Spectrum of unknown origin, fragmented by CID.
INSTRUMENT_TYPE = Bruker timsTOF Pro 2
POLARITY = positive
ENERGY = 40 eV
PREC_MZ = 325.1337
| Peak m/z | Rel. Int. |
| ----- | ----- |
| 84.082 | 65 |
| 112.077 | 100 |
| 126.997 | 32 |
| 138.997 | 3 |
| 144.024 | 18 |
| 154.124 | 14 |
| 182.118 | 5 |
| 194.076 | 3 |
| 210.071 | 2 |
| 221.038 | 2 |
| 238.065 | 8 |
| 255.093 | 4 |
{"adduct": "[M+H]+", "neutral_mass": "324.1256", "precursor_ion": "C14H21N4O3S+", "fragments": "154.124 C9H16NO+; 144.024 C4H6N3OS+; 126.997 C4H3N2OS+; 112.077 C6H10NO+; 84.082 C5H10N+", "diagnostic_ions": "84.082 = tetrahydropyridinium (piperidine type)", "formula": "C14H20N4O3S", "rdbe": "7", "groups": "amide, piperidine, thiazole", "smiles": "CCCC(=O)N1CCCC(C(=O)Nc2nc(C(N)=O)cs2)C1"}
